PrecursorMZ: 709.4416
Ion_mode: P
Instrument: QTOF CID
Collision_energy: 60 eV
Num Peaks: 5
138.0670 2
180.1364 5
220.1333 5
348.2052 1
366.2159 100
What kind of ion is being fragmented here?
[2M+Na]+
Give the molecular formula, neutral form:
C20H29N3O2
Label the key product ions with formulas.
366.2159 C20H29N3NaO2+; 180.1364 C9H19NNaO+
Calculate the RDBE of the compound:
8
Resolved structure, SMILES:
CC(O)(CNC(=O)NCCc1c[nH]c2ccccc12)C1CCCCC1
